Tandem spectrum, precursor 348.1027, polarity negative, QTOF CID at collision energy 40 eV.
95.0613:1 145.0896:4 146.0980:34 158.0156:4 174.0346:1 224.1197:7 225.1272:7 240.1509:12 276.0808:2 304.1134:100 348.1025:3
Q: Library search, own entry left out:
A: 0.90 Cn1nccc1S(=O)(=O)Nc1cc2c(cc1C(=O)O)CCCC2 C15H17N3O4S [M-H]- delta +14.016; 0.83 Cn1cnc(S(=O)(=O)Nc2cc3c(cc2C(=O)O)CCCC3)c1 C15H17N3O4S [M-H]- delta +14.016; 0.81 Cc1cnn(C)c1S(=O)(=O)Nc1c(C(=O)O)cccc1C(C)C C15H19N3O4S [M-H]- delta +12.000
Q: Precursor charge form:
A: [M-H]-
Q: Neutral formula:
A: C16H19N3O4S
Q: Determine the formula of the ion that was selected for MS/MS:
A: C16H18N3O4S-
Q: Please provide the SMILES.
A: Cc1cnn(C)c1S(=O)(=O)Nc1cc2c(cc1C(=O)O)CCCC2
